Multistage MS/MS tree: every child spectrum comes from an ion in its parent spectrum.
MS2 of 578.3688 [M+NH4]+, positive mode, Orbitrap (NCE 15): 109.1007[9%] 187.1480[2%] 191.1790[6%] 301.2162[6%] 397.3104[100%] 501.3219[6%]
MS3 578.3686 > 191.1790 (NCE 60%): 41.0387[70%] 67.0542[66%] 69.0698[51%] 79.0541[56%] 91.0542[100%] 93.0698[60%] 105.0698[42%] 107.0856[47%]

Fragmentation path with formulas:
C32H52NO8+ -(C18H29NO8)-> C14H23+
FORMULA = C32H48O8
CLASS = Prenol lipids / Triterpenoids
NP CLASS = Terpenoids > Triterpenoids > Dammarane and Protostane triterpenoids
SMILES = CC(=O)OC1CC2C3(C)CCC(OC(=O)CC(=O)O)C(C)(C)C3CCC2(C)C2(C)CCC(C3(C)CCC(=O)O3)C12
